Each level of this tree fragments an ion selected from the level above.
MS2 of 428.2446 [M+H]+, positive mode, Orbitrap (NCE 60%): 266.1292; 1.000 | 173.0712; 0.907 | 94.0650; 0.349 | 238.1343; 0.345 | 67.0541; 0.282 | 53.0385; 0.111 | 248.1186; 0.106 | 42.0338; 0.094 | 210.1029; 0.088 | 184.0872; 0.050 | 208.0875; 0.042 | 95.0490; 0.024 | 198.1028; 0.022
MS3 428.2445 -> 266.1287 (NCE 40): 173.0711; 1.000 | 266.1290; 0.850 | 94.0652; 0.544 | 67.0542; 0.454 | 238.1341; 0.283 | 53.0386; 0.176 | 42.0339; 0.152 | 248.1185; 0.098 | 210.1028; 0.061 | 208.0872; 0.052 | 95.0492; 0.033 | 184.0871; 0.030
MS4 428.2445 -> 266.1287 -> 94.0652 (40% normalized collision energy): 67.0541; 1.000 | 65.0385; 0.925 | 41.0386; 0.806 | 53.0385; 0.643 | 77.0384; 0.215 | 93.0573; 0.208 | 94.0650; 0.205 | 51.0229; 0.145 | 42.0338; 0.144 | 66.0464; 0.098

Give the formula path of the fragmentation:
C26H30N5O+ -(C10H14N2)-> C16H16N3O+ -(C10H8N2O)-> C6H8N+
Proposed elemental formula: C26H29N5O
Structure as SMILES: O=C(C1CCCN(c2ccc(-c3ccccc3)nn2)C1)N1CCN(c2ccccc2)CC1
